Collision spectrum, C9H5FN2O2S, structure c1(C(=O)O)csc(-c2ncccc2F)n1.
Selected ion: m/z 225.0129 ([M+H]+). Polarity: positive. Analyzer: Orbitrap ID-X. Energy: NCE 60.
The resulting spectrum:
56.9793 100
179.0077 34
139.9966 28
114.0350 24
151.9966 11
170.0073 10
153.0460 7
